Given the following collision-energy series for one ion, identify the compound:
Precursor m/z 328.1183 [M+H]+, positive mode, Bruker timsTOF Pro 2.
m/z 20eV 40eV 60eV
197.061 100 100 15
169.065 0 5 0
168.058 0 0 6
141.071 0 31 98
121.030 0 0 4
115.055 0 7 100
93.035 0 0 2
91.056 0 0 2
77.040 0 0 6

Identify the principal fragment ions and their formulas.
197.061 C13H9O2+, 141.071 C11H9+
What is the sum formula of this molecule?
C18H17NO5
Elucidated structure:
O=C(O)C1COCCN1C(=O)c1ccc(Oc2ccccc2)cc1
